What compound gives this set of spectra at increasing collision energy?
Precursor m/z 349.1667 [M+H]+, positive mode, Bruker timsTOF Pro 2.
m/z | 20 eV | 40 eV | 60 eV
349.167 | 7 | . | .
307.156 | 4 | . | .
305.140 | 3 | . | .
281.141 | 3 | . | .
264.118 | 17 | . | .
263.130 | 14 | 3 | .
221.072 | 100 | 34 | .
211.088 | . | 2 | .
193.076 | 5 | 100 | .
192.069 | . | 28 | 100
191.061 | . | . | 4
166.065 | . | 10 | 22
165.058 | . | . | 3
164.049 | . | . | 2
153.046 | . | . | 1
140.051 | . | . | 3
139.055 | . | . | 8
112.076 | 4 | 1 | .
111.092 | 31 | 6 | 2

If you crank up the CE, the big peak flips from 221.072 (C14H9N2O+) to 192.069 (C13H8N2+).
{"fragments": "263.130 C16H15N4+, 221.072 C14H9N2O+, 193.076 C13H9N2+, 192.069 C13H8N2+, 166.065 C12H8N+, 111.092 C6H11N2+", "formula": "C20H20N4O2", "smiles": "CC1CC(=O)NCCN1C(=O)c1cccc(Nc2ccc(C#N)cc2)c1"}
